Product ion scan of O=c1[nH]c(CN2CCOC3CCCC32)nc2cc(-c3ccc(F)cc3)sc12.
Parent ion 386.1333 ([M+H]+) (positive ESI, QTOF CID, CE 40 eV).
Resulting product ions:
BEGIN PEAKS
140.108 (int. 100)
302.077 (int. 14)
259.035 (int. 6)
232.024 (int. 5)
247.035 (int. 4)
386.134 (int. 4)
229.024 (int. 3)
END PEAKS
